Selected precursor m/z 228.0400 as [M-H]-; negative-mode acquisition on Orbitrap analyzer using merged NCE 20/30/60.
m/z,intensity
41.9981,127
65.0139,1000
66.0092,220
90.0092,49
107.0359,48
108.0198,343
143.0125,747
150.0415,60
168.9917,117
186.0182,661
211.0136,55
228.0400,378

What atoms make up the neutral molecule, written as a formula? C6H8ClN7O
Compound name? Amiloride
Deduced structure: c1(N)nc(N)c(Cl)nc1C(=O)N=C(N)N
